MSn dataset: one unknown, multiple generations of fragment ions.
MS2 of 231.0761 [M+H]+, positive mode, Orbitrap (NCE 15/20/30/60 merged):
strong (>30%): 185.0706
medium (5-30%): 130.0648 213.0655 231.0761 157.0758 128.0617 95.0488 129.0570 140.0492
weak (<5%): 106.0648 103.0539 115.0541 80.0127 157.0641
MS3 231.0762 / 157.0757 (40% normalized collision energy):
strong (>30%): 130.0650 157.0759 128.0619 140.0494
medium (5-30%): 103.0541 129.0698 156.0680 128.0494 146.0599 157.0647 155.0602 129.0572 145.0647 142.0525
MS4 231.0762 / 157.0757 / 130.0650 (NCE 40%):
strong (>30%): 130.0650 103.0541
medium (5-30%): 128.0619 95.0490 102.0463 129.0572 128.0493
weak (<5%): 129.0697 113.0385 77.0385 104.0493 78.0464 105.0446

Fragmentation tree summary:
C12H11N2O3+, minus C2H2O3 gives C10H9N2+, minus CHN gives C9H8N+
Q: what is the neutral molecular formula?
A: C12H10N2O3
Q: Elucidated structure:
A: O=c1ccc(-c2ccccc2)nn1CC(=O)O
